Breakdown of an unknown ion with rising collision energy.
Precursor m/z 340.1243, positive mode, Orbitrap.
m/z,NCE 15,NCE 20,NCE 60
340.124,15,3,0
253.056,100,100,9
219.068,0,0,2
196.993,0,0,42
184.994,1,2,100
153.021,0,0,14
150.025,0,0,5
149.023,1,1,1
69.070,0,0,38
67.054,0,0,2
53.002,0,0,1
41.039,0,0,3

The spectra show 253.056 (C12H14ClN2S+) as the strongest signal at low energy, with 184.994 (C7H6ClN2S+) taking its place at high energy.
1. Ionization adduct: [M+H]+
2. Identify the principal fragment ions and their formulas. 253.056 C12H14ClN2S+; 196.993 C8H6ClN2S+; 184.994 C7H6ClN2S+; 153.021 C7H6ClN2+; 69.070 C5H9+
3. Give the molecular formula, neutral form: C16H22ClN3OS
4. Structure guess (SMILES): CC(C)C(=O)NC(=S)Nc1cccc(Cl)c1N1CCCCC1
